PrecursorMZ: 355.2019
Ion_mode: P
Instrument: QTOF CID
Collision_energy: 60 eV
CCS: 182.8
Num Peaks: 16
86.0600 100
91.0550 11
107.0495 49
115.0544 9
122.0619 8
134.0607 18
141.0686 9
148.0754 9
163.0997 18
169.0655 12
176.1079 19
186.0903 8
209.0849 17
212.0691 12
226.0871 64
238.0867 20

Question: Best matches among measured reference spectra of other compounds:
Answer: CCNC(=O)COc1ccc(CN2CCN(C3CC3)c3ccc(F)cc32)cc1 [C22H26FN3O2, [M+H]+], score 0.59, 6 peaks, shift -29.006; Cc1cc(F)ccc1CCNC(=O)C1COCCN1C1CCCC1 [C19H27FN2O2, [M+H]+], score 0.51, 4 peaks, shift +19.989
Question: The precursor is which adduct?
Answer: [M+H]+
Question: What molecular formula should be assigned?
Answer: C21H26N2O3
Question: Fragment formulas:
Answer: 238.0867 C15H12NO2+; 226.0871 C14H12NO2+; 176.1079 C11H14NO+; 107.0495 C7H7O+; 86.0600 C4H8NO+
Question: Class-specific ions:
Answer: 107.0495 = hydroxybenzyl; 91.0550 = benzyl/tropylium
Question: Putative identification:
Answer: 2-{4-[(2,2-dimethyl-3,4-dihydro-2H-1,4-benzoxazin-4-yl)methyl]phenoxy}-N-ethylacetamide
Question: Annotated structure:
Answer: CCNC(=O)COc1ccc(CN2CC(C)(C)Oc3ccccc32)cc1
